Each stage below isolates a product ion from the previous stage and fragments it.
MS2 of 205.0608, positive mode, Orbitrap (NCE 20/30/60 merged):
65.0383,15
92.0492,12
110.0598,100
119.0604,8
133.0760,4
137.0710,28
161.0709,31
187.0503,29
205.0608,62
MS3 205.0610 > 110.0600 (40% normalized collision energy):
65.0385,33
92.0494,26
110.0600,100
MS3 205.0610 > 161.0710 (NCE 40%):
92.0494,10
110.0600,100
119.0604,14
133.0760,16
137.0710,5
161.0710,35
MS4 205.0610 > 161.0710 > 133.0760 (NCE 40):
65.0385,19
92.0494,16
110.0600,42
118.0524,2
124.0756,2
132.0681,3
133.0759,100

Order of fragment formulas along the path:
C10H9N2O3+ -(CO2)-> C9H9N2O+ -(CO)-> C8H9N2+
adduct	[M+H]+
formula	C10H8N2O3
smiles	Cc1ccn2c(=O)c(C(=O)O)cnc2c1
name	8-methyl-4-oxo-4H-pyrido[1,2-a]pyrimidine-3-carboxylic acid
